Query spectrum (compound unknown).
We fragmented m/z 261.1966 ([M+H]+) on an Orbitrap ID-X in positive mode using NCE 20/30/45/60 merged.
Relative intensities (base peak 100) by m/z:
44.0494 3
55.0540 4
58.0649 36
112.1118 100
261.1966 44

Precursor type [M+H]+; M(neutral) = 261.1966 - 1.0073 = 260.1893 Da.
Formula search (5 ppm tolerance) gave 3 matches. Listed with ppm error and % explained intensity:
C16H24N2O +1.8 ppm, 100%
C13H25FN2O2 -2.6 ppm, 100%
C14H29O2P -4.6 ppm, 3%
Tied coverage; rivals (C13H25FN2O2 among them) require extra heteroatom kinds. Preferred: C16H24N2O, +1.8 ppm, RDBE 6.
The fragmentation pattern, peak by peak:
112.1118 C7H14N+, loss of C9H11NO
58.0649 C3H8N+, loss of C13H17NO
55.0540 C4H7+, loss of C12H18N2O
We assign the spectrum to Pincainide, formula C16H24N2O, SMILES Cc1cccc(C)c1NC(=O)CN1CCCCCC1.
